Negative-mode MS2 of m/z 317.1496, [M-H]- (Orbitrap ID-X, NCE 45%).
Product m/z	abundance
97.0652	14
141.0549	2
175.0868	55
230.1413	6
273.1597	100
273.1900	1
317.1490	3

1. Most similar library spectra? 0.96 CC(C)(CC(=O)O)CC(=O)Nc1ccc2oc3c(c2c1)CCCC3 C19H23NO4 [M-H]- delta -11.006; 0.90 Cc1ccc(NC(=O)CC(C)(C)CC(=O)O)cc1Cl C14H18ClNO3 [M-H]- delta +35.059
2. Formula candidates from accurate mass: C14H26ClF3O2 (-1.5 ppm), C17H22N2O4 (-3.4 ppm), C17H28ClFS (-4.9 ppm); 17 CHNOPSFCl formulas within 5 ppm
3. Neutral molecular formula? C17H22N2O4
4. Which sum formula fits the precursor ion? C17H21N2O4-
5. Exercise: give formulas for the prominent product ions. 273.1597 C16H21N2O2-; 175.0868 C10H11N2O-; 97.0652 C6H9O-
6. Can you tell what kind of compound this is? Organoheterocyclic compounds / Indoles and derivatives
7. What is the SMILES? CC(=O)N1CCc2cc(NC(=O)CC(C)(C)CC(=O)O)ccc21
